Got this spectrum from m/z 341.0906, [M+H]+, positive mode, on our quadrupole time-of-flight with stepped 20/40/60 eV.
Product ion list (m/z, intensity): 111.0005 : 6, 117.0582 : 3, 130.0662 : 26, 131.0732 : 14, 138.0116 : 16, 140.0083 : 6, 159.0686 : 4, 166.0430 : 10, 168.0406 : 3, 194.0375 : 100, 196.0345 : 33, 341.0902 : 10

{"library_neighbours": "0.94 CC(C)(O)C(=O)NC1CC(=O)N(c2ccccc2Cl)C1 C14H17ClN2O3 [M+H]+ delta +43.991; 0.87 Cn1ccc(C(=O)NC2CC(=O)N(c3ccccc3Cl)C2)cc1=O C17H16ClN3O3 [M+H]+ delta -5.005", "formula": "C15H17ClN2O5", "name": "2-{[1-(2-chlorophenyl)-5-oxopyrrolidin-3-yl]carbamoyl}-2-methoxy-2-methylacetic acid", "smiles": "COC(C)(C(=O)O)C(=O)NC1CC(=O)N(c2ccccc2Cl)C1"}
